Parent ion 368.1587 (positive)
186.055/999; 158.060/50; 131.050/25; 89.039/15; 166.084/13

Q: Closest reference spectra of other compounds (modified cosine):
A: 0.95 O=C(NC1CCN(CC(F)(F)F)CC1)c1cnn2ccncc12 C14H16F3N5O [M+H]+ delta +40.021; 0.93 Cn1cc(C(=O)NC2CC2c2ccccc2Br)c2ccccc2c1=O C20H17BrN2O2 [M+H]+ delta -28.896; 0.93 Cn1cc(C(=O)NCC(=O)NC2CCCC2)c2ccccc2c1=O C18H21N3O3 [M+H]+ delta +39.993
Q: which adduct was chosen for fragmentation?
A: [M+H]+
Q: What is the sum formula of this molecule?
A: C18H20F3N3O2
Q: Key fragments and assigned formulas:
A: 186.055 C11H8NO2+; 158.060 C10H8NO+
Q: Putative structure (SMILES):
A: Cn1cc(C(=O)NC2CCCN(CC(F)(F)F)C2)c2ccccc2c1=O
Q: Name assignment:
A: 2-methyl-1-oxo-N-[1-(2,2,2-trifluoroethyl)piperidin-3-yl]-1,2-dihydroisoquinoline-4-carboxamide
Q: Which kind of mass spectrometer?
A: Bruker timsTOF Pro 2
Q: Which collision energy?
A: 40 eV
Q: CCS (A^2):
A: 185.1
